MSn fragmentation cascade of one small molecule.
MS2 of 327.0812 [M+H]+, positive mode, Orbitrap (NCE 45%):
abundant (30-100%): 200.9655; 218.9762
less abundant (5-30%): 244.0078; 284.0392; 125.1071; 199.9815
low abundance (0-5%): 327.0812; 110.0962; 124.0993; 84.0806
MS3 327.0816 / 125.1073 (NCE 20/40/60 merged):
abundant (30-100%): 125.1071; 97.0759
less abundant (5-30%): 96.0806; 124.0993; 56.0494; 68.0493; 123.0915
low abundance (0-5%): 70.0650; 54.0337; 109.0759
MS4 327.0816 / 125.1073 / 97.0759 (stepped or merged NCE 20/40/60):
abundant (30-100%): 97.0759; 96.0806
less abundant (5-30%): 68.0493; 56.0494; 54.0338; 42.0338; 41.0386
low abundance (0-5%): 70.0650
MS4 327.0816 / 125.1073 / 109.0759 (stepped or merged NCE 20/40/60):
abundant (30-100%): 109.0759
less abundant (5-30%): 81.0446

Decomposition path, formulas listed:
C13H20BrN4O+, minus C6H7BrN2O gives C7H13N2+, minus C2H4 gives C5H9N2+
C13H20BrN4O+, minus C6H7BrN2O gives C7H13N2+, minus CH4 gives C6H9N2+
- Elemental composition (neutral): C13H19BrN4O
- Tentative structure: n1(C)nc(C(=O)N2CCN3CCCC3C2)c(Br)c1C
